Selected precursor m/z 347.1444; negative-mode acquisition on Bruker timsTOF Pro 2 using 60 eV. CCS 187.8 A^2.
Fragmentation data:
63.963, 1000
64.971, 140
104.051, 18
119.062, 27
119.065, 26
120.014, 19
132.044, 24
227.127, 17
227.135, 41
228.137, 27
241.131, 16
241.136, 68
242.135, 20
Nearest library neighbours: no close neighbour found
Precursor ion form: [M-H]-
Molecular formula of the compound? C18H24N2O3S
Annotate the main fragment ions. 64.971 HO2S-; 63.963 O2S-
SMILES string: C=CCNS(=O)(=O)Cc1ccc(NC(=O)C2CC3CCC2C3)cc1
